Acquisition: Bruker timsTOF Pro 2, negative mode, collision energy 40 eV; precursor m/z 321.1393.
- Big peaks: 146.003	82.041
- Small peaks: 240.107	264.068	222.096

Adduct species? [M-H]-
Molecular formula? C15H22N4O2S
Identify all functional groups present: sulfonamide; benzene ring
SMILES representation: Cc1ccccc1C(NS(=O)(=O)c1cnnn1C)C(C)(C)C
